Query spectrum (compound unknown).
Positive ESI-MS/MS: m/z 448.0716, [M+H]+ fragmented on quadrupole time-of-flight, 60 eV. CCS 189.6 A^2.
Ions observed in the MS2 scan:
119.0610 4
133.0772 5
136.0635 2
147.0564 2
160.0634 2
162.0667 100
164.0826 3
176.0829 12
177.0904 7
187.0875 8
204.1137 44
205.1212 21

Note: [M+H]+ assumed; M = 448.0716 - 1.0073 = 447.0643 Da.
Accurate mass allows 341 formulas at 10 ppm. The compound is C18H17ClF3N3O3S (+2.7 ppm, 10 rings plus double bonds).
Fragment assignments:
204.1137 C11H14N3O+, loss of C7H4ClF3O2S
162.0667 C8H8N3O+, loss of C10H10ClF3O2S
Fragmentation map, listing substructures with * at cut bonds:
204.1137 *Nc1cc(C(N)=O)ccc1N1CCCC1
Name: 3-[4-chloro-3-(trifluoromethyl)benzenesulfonamido]-4-(pyrrolidin-1-yl)benzamide; Formula: C18H17ClF3N3O3S; SMILES: c1(C(F)(F)F)cc(S(=O)(=O)Nc2cc(C(N)=O)ccc2N2CCCC2)ccc1Cl
